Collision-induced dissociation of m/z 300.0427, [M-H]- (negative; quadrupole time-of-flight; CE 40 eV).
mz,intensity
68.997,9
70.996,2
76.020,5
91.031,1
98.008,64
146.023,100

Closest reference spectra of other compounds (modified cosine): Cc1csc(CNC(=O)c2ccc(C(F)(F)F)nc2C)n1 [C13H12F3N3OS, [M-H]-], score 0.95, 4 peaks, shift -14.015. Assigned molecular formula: C12H10F3N3OS. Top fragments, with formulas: 146.023 C6H3F3N-, 76.020 C5H2N-, 68.997 CF3-. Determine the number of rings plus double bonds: 8. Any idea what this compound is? N-[(4-methyl-1,3-thiazol-2-yl)methyl]-6-(trifluoromethyl)pyridine-3-carboxamide. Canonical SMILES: Cc1csc(CNC(=O)c2ccc(C(F)(F)F)nc2)n1.
